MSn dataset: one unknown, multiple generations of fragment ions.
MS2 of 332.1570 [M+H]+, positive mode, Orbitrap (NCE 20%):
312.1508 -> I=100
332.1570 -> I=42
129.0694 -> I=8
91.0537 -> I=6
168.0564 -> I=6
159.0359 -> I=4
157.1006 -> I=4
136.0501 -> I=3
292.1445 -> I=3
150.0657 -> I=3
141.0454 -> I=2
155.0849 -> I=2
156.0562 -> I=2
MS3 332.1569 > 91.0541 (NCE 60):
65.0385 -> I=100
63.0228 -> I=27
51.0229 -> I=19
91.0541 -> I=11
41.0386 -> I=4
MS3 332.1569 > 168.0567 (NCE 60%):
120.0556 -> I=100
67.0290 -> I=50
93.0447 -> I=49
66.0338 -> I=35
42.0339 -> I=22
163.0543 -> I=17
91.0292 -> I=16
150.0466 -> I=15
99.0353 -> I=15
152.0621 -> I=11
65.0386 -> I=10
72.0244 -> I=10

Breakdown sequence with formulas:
C18H20F2N3O+ -(C11H13F2N3O)-> C7H7+
C18H20F2N3O+ -(C11H13F)-> C7H7FN3O+
Q: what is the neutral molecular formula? C18H19F2N3O. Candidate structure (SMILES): Cn1cc(C(=O)N2CC3(CC(c4ccccc4)C3)C2)c(C(F)F)n1. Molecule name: 2-[3-(difluoromethyl)-1-methyl-1H-pyrazole-4-carbonyl]-6-phenyl-2-azaspiro[3.3]heptane.
